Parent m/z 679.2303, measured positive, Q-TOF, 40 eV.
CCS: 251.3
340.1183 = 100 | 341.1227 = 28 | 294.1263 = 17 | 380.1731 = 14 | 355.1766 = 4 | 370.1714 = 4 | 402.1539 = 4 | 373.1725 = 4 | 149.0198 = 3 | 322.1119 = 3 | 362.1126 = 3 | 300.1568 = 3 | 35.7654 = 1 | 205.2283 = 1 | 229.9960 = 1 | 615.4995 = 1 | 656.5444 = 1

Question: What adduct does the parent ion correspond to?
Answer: [2M+H]+
Question: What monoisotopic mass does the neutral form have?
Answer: 339.1107
Question: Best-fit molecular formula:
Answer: C19H17NO5
